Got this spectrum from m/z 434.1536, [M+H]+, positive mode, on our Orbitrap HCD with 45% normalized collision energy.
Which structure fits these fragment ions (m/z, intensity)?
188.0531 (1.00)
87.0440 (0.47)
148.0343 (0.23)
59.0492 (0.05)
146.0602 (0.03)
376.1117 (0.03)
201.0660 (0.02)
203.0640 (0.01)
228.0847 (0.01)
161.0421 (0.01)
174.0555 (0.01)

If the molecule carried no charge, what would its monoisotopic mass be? 433.1460
Precursor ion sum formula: C24H24N3O3S+
Assign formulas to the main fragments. 188.0531 C11H10NS+; 87.0440 C4H7O2+; 59.0492 C3H7O+
Propose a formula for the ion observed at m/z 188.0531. C11H10NS+
What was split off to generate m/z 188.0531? C13H14N2O3
Identify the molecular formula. C24H23N3O3S
In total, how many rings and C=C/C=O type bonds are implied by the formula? 15
Which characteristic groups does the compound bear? benzene ring; thiazole
Please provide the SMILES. Cc1ccc(-c2csc(Cn3nc(CC4OCCCO4)c4ccccc4c3=O)n2)cc1
Compound: PHT-7.3
